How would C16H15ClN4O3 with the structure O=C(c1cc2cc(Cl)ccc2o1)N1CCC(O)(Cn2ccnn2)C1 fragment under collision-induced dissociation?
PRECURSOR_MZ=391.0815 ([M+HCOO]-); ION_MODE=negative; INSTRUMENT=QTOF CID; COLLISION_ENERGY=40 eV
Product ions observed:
strong (>30%): 68.0241 150.9962 262.0275
medium (5-30%): 82.0279 110.0232 206.0002 220.0177
CCS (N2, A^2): 189.0
